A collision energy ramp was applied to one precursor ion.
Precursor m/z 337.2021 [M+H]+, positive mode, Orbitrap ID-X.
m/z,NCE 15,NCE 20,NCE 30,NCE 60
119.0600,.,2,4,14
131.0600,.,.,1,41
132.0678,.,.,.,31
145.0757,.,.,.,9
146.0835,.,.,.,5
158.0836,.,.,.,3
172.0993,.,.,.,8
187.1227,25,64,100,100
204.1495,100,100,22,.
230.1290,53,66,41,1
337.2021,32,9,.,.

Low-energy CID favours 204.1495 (C12H18N3+), whereas high-energy CID favours 187.1227 (C12H15N2+).
- Base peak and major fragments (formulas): 230.1290 C13H16N3O+, 204.1495 C12H18N3+, 187.1227 C12H15N2+, 132.0678 C8H8N2+, 131.0600 C8H7N2+, 119.0600 C7H7N2+
- Formula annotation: C20H24N4O
- Write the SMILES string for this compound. CCC(C)C(NC(=O)NCc1ccccc1)c1nc2ccccc2[nH]1
